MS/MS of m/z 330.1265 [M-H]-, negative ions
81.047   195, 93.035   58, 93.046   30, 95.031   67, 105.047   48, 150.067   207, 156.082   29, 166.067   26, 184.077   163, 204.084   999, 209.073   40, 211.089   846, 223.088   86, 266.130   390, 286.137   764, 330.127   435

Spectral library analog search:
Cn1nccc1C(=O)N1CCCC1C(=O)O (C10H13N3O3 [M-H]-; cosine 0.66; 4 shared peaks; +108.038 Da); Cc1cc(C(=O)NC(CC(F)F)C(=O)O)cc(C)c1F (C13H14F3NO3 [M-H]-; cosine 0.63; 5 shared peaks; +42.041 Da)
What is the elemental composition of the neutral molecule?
C17H18FN3O3
Write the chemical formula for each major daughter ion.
286.137 C16H17FN3O-; 266.130 C16H16N3O-; 204.084 C12H11FNO-; 184.077 C12H10NO-; 150.067 C7H8N3O-
Annotated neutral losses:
CO2 (carbon dioxide) to 286.137
Resolved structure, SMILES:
Cn1ncc(C(=O)O)c1C(=O)N1CCC(c2ccccc2F)CC1
Instrument:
Bruker timsTOF Pro 2
Which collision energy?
stepped 20/40/60 eV
Collision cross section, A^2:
178.6
